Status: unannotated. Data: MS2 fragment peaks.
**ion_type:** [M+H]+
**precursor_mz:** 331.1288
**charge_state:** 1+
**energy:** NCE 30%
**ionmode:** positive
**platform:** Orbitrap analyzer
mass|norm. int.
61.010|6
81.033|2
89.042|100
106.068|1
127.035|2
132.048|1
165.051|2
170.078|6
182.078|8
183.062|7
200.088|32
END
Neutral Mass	330.1214
Precursor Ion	C15H21F2N2O2S+
Fragments	200.088 C10H12F2NO+; 183.062 C10H9F2O+; 182.078 C10H10F2N+; 170.078 C9H10F2N+; 89.042 C4H9S+; 61.010 C2H5S+
Formula	C15H20F2N2O2S
Groups	urea; thioether; benzene ring; aryl fluoride
Smiles	CSCC(C)NC(=O)NC1CCOC1c1ccc(F)c(F)c1
